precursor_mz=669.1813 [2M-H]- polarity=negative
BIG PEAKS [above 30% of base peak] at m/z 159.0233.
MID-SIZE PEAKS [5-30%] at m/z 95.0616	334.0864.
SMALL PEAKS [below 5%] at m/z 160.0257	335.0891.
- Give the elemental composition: C15H17N3O4S
- What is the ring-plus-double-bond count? 9
- functional_groups: carboxylic acid; sulfonamide; benzene ring; pyrazole
- SMILES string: Cc1c(S(=O)(=O)N2CCc3ccccc3C2C(=O)O)cnn1C
- Instrument: Bruker timsTOF Pro 2
- Energy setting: stepped 20/40/60 eV
- Collision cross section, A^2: 240.3
